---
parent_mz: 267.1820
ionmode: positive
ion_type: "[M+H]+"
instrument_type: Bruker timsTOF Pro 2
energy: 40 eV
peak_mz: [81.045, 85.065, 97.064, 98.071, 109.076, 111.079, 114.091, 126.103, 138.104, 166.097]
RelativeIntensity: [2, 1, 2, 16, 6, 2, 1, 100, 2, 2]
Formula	C13H22N4O2
Rdbe	5
Name	N-{[(5-ethyl-4-methyl-1H-pyrazol-3-yl)carbamoyl]methyl}-2,2-dimethylpropanamide
Smiles	CCc1[nH]nc(NC(=O)CNC(=O)C(C)(C)C)c1C
